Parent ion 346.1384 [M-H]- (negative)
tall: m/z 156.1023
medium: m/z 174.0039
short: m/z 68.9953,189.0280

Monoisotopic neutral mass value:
347.1457
Possible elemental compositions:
C15H20F3N3O3 (0.0 ppm), C11H27FN3O4PS (+3.7 ppm), C10H24ClF2N7S (-4.0 ppm), C8H17F4N9O2 (+4.4 ppm); 31 CHNOPSFCl formulas within 5 ppm
State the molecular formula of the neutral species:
C15H20F3N3O3
Precursor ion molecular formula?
C15H19F3N3O3-
Structure, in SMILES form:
Cn1cc(CC(=O)N2CCCC(CCC(=O)O)C2)c(C(F)(F)F)n1
MS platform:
Orbitrap ID-X
Energy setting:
NCE 60%
